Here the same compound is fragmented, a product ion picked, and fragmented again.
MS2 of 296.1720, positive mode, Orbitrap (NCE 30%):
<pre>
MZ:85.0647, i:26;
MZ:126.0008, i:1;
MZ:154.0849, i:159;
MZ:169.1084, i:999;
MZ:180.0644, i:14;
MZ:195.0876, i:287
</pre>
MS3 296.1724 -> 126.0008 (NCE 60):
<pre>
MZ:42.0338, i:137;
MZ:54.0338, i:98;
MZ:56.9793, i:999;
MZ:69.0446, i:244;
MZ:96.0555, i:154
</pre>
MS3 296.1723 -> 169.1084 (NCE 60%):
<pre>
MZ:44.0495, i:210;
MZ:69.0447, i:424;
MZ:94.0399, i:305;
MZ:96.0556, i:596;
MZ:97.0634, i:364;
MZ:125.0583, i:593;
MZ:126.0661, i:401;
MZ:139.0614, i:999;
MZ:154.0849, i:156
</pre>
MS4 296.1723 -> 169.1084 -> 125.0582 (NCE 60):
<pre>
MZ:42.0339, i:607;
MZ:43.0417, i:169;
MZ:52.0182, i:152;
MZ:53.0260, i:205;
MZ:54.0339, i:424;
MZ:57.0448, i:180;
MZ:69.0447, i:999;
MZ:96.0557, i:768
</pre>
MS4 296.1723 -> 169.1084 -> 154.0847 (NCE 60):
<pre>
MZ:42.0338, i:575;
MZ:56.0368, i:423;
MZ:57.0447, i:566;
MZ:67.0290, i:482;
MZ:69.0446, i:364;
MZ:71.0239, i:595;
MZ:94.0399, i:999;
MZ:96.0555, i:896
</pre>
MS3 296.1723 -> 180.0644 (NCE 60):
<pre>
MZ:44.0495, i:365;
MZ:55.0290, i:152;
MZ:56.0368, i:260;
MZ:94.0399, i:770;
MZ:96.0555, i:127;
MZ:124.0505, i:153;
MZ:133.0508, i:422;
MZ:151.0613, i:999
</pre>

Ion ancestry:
C13H22N5O3+ -(C6H9NO2)-> C7H13N4O+ -(C2H6N)-> C5H7N3O+
C13H22N5O3+ -(C6H9NO2)-> C7H13N4O+ -(CH3)-> C6H10N4O+
C13H22N5O3+ -(C6H14NO)-> C7H8N4O2+
1. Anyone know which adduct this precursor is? [M+H]+
2. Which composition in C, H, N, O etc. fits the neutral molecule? C13H21N5O3
3. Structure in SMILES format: COc1ncnc(N(C)C)c1NC(=O)NC1(C)CCOC1
